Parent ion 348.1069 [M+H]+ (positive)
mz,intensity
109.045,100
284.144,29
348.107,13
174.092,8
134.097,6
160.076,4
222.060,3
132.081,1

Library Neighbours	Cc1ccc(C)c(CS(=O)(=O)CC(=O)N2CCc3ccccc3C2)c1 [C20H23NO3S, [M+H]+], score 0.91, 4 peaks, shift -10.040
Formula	C18H18FNO3S
Fragments	134.097 C9H12N+, 109.045 C7H6F+
Diagnostic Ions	109.045 = fluorobenzyl
Smiles	O=C(CS(=O)(=O)Cc1ccc(F)cc1)N1CCc2ccccc2C1
Instrument	Bruker timsTOF Pro 2
Collision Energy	20 eV
Ccs	171.4
